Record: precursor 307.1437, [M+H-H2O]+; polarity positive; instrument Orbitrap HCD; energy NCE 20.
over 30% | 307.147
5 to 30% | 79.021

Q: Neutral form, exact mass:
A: 324.1474
Q: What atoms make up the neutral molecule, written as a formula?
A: C19H20N2O3
Q: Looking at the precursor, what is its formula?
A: C19H19N2O2+
